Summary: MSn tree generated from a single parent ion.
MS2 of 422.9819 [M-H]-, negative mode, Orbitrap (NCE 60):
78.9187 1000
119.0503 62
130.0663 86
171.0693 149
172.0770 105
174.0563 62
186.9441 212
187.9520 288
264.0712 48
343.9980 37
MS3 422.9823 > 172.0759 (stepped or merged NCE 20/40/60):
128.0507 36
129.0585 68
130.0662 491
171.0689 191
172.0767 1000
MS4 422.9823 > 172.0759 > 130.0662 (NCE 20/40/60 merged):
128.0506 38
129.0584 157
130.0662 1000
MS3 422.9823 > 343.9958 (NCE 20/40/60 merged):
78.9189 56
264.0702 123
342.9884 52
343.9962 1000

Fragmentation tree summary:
C17H13BrFN2O3S- -(C6H3BrFNO2S)-> C11H10NO- -(C2H2O)-> C9H8N-
{"formula": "C17H14BrFN2O3S", "name": "N-(4-BROMO-2-FLUOROPHENYL)-4-(3,5-DIMETHYL-1,2-OXAZOL-4-YL)BENZENE-1-SULFONAMIDE", "smiles": "c1cc(-c2c(C)noc2C)ccc1S(=O)(=O)Nc1ccc(Br)cc1F"}
